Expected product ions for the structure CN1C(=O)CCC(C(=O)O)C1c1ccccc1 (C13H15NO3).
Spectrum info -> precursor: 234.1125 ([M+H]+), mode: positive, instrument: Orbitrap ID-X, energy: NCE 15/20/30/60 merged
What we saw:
55.018	63	C3H3O+
58.028	237	C2H4NO+
91.054	224	C7H7+
115.054	329	C9H7+
117.070	208	C9H9+
120.080	74	C8H10N+
128.062	101	C10H8+
129.069	217	C10H9+
131.085	34	C10H11+
143.049	440	C10H7O+
157.064	205	C11H9O+
185.060	997	C12H9O2+
188.107	65	C12H14NO+
190.123	84	C12H16NO+
216.102	289	C13H14NO2+
234.112	999	C13H16NO3+
